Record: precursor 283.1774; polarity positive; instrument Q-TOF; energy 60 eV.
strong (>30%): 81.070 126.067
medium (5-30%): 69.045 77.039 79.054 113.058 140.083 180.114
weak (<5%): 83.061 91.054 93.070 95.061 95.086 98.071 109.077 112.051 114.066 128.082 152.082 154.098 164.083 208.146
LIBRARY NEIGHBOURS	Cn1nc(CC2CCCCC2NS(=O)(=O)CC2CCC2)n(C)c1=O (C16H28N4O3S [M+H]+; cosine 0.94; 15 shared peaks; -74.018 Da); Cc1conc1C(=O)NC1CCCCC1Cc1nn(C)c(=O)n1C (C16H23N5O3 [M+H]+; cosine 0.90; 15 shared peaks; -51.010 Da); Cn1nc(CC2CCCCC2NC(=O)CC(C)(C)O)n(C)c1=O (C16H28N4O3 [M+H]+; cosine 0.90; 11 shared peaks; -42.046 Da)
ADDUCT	[M+H]+
CANDIDATE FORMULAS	C10H23FN4O4 (-0.7 ppm), C12H27ClN2O3 (-3.2 ppm), C13H22N4O3 (+3.3 ppm), C13H22F4N2 (-6.3 ppm), C13H25ClF2N2 (+9.5 ppm); 12 CHNOPSFCl formulas within 10 ppm
FORMULA	C13H22N4O3
RDBE	5
GROUPS	amide, alcohol
SMILES	Cn1nc(CC2CCCCC2NC(=O)CO)n(C)c1=O
NAME	N-[(1R,2R)-2-[(1,4-dimethyl-5-oxo-4,5-dihydro-1H-1,2,4-triazol-3-yl)methyl]cyclohexyl]-2-hydroxyacetamide
